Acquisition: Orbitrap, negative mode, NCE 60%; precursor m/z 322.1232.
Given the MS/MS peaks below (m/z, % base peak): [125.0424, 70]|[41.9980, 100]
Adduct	[M-H]-
Neutral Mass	323.1304
Formula	C15H21N3O3S
Fragments	41.9980 CNO-
Smiles	NC(=O)C1(O)CCN(C(=O)c2scnc2C2CCCC2)CC1
